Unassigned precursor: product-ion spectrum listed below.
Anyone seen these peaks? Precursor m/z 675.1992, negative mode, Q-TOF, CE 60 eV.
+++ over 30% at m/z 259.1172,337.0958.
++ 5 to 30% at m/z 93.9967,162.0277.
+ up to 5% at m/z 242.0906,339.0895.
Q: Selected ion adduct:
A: [2M-H]-
Q: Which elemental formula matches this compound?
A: C12H17F3N4O2S
Q: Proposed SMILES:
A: CS(=O)(=O)NC1CCCC1CNc1ccc(C(F)(F)F)nn1
Q: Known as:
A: N-[2-({[6-(trifluoromethyl)pyridazin-3-yl]amino}methyl)cyclopentyl]methanesulfonamide
